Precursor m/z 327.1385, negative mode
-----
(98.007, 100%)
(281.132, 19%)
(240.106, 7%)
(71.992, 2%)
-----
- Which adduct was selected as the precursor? [M+HCOO]-
- Mass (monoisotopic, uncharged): 282.1402
- So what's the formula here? C14H22N2O2S
- Give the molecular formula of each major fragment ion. 281.132 C14H21N2O2S-; 240.106 C12H18NO2S-; 98.007 C4H4NS-
- Any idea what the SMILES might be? Cc1nscc1C(=O)NCC1CCOC1C(C)(C)C
- Instrument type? Bruker timsTOF Pro 2
- Energy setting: 40 eV
- CCS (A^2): 179.8
